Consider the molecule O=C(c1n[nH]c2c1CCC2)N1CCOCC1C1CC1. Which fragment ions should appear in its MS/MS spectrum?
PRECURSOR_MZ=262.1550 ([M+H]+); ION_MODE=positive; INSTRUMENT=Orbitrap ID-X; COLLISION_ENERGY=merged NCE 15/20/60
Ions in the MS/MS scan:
strong (>30%): 178.0974 134.0714
medium (5-30%): 153.0660 262.1548 135.0554
weak (<5%): 106.0400 45.0335 95.0492
